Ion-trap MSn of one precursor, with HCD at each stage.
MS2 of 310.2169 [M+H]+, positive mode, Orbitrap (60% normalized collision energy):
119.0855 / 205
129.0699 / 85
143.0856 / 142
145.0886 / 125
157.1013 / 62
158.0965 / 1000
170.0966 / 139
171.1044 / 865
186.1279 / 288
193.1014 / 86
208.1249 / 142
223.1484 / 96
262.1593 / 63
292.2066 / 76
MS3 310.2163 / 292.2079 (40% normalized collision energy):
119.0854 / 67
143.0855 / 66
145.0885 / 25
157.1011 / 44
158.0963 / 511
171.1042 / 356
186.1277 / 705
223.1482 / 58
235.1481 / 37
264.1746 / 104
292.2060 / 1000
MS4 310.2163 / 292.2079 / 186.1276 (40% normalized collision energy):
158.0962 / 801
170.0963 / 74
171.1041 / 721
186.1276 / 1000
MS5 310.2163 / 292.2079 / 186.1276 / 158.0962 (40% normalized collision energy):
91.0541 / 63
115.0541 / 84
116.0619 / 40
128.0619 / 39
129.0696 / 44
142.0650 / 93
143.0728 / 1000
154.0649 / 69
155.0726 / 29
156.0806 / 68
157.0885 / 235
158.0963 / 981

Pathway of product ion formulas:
C21H28NO+, minus H2O gives C21H26N+, minus C8H10 gives C13H16N+, minus C2H4 gives C11H12N+
- Give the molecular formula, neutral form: C21H27NO
- Which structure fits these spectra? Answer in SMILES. Cc1cc(C)cc(C(O)(c2cc(C)cc(C)c2)C2CCCN2)c1
